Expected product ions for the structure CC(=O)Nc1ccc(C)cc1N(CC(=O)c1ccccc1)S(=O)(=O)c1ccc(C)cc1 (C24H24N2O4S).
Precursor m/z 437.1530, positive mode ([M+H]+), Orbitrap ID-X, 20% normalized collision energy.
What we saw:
M/Z: 70.0650 177.1021 221.1072 222.1149 239.1176 240.1255 264.1254 265.1336 281.1284 282.1363 377.1316 395.1424
height: 3 76 16 3 14 14 17 3 34 100 9 3
